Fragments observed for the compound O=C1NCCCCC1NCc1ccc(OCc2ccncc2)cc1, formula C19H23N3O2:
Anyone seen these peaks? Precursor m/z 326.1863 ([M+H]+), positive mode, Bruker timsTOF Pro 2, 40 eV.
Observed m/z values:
92.050 (100, C6H6N+), 198.092 (19, C13H12NO+), 170.097 (6, C12H12N+), 180.082 (2, C13H10N+), 65.039 (2, C5H5+)
Collision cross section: 179.6
